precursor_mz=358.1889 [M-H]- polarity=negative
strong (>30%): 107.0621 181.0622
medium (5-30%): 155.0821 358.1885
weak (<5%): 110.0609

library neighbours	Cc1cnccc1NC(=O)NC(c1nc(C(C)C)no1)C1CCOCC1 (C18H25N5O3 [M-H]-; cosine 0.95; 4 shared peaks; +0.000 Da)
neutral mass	359.1957
formula	C18H25N5O3
groups	urea, pyridine
smiles	Cc1ccc(NC(=O)NC(c2nc(C(C)C)no2)C2CCOCC2)cn1
instrument	Bruker timsTOF Pro 2
collision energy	stepped 20/40/60 eV
ccs	199.3
